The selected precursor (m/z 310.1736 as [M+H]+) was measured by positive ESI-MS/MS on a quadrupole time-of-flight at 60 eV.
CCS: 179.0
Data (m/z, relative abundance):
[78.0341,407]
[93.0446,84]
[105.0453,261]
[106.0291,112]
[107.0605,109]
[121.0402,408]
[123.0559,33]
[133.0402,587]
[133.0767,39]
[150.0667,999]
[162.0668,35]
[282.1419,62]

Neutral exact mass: 309.1653
Formula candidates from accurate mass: C18H25ClFN (+1.2 ppm), C16H21F2N3O (+3.4 ppm), C16H24FN3S (-3.8 ppm), C10H23N5O6 (+4.8 ppm), C15H29ClFNS (-9.7 ppm); 20 CHNOPSFCl formulas within 10 ppm
Give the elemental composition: C16H21F2N3O
Interpreted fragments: 150.0667 C7H8N3O+, 133.0402 C7H5N2O+, 121.0402 C6H5N2O+, 107.0605 C6H7N2+, 106.0291 C6H4NO+, 105.0453 C6H5N2+, 93.0446 C5H5N2+, 78.0341 C5H4N+
Notes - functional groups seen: amide; pyridine
Can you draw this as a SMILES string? FC(F)C1(NC(=O)c2ccc(N3CCC3)nc2)CCCCC1
